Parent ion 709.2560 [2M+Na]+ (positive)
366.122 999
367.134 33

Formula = C18H18FN3O3
Smiles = CCOc1cc(F)ccc1NCc1nnc(-c2ccccc2OC)o1
Instrument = Bruker timsTOF Pro 2
Collision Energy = 40 eV
Ccs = 258.2
